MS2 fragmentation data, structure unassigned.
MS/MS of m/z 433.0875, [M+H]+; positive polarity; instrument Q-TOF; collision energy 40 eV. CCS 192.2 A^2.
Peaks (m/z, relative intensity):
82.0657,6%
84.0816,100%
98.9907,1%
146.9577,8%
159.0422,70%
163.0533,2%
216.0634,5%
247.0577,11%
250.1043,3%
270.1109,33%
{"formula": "C18H19F3N2O3S2", "smiles": "O=C(Cc1cccc(C(F)(F)F)c1)N1CCC(NS(=O)(=O)c2cccs2)CC1"}
